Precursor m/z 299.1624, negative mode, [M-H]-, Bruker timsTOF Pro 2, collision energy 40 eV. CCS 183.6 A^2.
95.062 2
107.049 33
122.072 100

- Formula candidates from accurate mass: C15H20N6O (-0.6 ppm), C14H24F4O2 (-5.2 ppm), C9H25ClN6O3 (+6.7 ppm), C8H25N6O4P (+7.3 ppm), C10H26FN4O3P (-9.9 ppm); 22 CHNOPSFCl formulas within 10 ppm
- Top-ranked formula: C15H20N6O
- Write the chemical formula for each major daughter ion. 122.072 C6H8N3-
- Translate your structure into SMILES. c1(NC(=O)Nc2cnn(C3CCCC3)c2)cnc(CC)nc1
- Title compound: 3-(1-cyclopentyl-1H-pyrazol-4-yl)-1-(2-ethylpyrimidin-5-yl)urea
